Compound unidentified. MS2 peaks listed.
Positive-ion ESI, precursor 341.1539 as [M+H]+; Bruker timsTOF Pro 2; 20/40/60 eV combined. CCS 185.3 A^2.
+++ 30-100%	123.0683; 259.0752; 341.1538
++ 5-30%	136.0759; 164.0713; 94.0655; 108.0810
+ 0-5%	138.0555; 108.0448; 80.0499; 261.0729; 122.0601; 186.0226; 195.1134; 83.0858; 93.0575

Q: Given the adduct [M+H]+, what is the neutral mass? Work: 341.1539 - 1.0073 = 340.1466 Da.
Of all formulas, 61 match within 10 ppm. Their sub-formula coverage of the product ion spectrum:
C14H18F2N6O2 +2.0 ppm, 99%
C16H24N2O4S +2.8 ppm, 99%
C9H19ClF2N10 +4.6 ppm, 98%
C17H17FN6O +5.4 ppm, 99%
C10H25N6O3PS +5.8 ppm, 94%
Tie-break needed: C16H24N2O4S = C14H18F2N6O2 on fragment coverage. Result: C16H24N2O4S (+2.8 ppm, RDBE 6).
Assign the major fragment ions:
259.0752 C10H15N2O4S+, loss of C6H10
136.0759 C8H10NO+, loss of C8H15NO3S
123.0683 C7H9NO+, loss of C9H16NO3S
108.0810 C7H10N+, loss of C9H15NO4S
94.0655 C6H8N+, loss of C10H17NO4S
Each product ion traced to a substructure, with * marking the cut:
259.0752 *N(C)C(=O)CS(=O)(=O)Cc1ccn(C)c(=O)c1
136.0759 *CC(=O)N(*)C1CCCCC1
123.0683 *Cc1ccn(C)c(=O)c1
94.0655 *N(*)C1CCCCC1
The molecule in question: N-cyclohexyl-N-methyl-2-[(1-methyl-2-oxo-1,2-dihydropyridin-4-yl)methanesulfonyl]acetamide (C16H24N2O4S), SMILES CN(C(=O)CS(=O)(=O)Cc1ccn(C)c(=O)c1)C1CCCCC1.
